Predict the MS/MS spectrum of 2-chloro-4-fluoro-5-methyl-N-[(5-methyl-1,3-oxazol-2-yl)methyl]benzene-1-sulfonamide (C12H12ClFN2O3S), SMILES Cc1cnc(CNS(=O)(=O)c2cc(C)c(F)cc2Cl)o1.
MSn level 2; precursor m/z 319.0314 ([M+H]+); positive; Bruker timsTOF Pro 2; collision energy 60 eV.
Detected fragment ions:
84.044:4[C4H6NO+] 96.045:100[C5H6NO+] 107.029:15[C7H4F+] 108.037:12[C7H5F+] 116.990:5 143.006:16[C7H5ClF+]
